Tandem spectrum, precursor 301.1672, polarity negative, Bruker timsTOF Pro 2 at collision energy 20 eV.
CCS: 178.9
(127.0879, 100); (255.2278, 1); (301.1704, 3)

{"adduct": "[M-H]-", "neutral_mass": "302.1743", "formula": "C16H22N4O2", "fragments": "127.0879 C6H11N2O-", "name": "N1-(5,6,7,8-tetrahydroquinolin-3-yl)piperidine-1,3-dicarboxamide", "smiles": "NC(=O)C1CCCN(C(=O)Nc2cnc3c(c2)CCCC3)C1"}
